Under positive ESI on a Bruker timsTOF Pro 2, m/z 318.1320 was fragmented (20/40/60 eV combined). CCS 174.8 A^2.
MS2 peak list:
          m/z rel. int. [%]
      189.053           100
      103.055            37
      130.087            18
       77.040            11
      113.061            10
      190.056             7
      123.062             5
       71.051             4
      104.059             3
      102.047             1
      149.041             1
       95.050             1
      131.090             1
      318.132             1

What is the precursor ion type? [M+H]+
Write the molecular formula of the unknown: C15H18F3NO3
Any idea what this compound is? 2-(oxolan-2-yl)-N-{1-[4-(trifluoromethoxy)phenyl]ethyl}acetamide
Identify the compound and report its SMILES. C1(CC(=O)NC(C)c2ccc(OC(F)(F)F)cc2)CCCO1
